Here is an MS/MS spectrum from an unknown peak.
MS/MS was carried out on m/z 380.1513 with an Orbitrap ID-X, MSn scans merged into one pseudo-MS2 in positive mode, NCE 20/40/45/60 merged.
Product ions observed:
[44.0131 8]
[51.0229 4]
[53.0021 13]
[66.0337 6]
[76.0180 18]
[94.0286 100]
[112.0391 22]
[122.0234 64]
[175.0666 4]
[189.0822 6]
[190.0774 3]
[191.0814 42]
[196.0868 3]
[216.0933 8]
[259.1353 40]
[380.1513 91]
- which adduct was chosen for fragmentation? [M+H]+
- What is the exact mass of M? 379.1445
- m/z 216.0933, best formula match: C12H11FN3+
- Elemental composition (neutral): C20H18FN5O2
- Resolved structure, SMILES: O=C(c1cncc(O)c1)N1CCN(c2ncnc(-c3ccccc3)c2F)CC1
